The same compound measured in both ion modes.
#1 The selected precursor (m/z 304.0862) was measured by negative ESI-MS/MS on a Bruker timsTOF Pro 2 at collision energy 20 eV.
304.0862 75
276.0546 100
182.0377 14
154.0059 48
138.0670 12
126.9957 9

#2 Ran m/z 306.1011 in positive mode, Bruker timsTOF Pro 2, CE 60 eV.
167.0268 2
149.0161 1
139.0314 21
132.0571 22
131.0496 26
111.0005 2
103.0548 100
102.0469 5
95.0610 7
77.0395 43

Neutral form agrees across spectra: 305.0935 from 304.0862 as [M-H]-; 305.0938 from 306.1011 as [M+H]+.
What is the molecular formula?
C15H16ClN3O2
Base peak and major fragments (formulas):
from the [M+H]+ precursor, 139.0314 C8H8Cl+; 131.0496 C9H7O+; 103.0548 C8H7+; 95.0610 C5H7N2+; 77.0395 C6H5+
Library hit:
N-(8-chloro-3,4-dihydro-2H-1-benzopyran-4-yl)-2-(4-methyl-1H-pyrazol-1-yl)acetamide
Compound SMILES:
n1(CC(=O)NC2CCOc3c(Cl)cccc32)cc(C)cn1
